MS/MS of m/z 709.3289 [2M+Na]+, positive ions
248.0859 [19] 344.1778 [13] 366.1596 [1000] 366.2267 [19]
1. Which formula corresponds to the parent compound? C19H22FN3O2
2. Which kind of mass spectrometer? Bruker timsTOF Pro 2
3. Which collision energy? 40 eV
4. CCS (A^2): 263.9
